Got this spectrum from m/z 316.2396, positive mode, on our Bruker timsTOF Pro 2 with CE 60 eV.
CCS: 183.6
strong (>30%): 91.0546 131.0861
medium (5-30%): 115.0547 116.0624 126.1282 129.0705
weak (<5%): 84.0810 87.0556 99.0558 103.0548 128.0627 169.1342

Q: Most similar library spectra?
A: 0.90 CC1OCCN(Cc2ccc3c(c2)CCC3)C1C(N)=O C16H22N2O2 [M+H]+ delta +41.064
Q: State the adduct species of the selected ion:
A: [M+H]+
Q: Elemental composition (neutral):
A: C19H29N3O
Q: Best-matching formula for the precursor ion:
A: C19H30N3O+
Q: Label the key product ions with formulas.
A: 131.0861 C10H11+, 116.0624 C9H8+, 91.0546 C7H7+
Q: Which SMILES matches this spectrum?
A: CC1CCN(CCNC(=O)NCc2ccc3c(c2)CCC3)CC1
Q: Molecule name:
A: 3-[(2,3-dihydro-1H-inden-5-yl)methyl]-1-[2-(4-methylpiperidin-1-yl)ethyl]urea
